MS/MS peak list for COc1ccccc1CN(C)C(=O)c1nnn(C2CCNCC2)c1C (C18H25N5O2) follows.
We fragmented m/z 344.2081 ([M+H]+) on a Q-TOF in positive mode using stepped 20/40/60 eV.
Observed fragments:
LARGE | 91.055,121.065
MEDIUM | 93.070,344.209
SMALL | 65.039,261.135
Collision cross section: 182.4
